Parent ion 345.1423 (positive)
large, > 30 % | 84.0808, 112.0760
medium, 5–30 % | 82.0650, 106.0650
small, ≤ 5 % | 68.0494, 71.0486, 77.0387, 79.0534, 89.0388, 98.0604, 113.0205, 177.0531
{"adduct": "[M+H]+", "formula": "C16H19F3N2O3", "diagnostic_ions": "84.0808 = tetrahydropyridinium (piperidine type)", "rdbe": "7", "smiles": "C1CC(=O)N(C)C(C(=O)Nc2ccc(COCC(F)(F)F)cc2)C1", "instrument": "Bruker timsTOF Pro 2", "collision_energy": "60 eV", "ccs": "189.4"}
